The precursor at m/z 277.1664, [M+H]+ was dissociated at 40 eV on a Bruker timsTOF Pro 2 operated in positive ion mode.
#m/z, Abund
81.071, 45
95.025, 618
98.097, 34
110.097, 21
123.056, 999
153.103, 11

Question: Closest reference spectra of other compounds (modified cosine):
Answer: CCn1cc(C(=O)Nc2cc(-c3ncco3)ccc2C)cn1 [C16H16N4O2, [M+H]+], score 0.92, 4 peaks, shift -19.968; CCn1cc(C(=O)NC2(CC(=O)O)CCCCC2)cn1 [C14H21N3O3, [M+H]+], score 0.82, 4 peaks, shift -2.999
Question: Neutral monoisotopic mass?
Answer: 276.1586
Question: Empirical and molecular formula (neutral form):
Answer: C14H20N4O2
Question: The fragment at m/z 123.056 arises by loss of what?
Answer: C8H14N2O
Question: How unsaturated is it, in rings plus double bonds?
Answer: 7
Question: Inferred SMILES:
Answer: CCn1cc(C(=O)N2CC(=O)NC3CCCCC32)cn1
